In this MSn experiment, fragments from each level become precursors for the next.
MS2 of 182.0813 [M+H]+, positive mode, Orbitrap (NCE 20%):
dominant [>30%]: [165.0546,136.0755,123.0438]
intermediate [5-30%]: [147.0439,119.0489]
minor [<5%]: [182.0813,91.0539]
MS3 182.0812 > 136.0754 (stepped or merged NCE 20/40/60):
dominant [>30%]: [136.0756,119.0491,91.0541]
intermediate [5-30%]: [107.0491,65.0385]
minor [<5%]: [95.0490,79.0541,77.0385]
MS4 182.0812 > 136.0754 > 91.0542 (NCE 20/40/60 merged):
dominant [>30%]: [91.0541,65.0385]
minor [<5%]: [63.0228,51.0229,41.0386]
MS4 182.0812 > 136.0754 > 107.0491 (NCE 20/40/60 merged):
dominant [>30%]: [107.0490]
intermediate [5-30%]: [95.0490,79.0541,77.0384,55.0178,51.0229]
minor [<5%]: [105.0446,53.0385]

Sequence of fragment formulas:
C9H12NO3+ -(CH2O2)-> C8H10NO+ -(CH3NO)-> C7H7+
C9H12NO3+ -(CH2O2)-> C8H10NO+ -(CH3N)-> C7H7O+
{"formula": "C9H11NO3", "smiles": "NC(Cc1ccc(O)cc1)C(=O)O", "name": "L-tyrosine"}
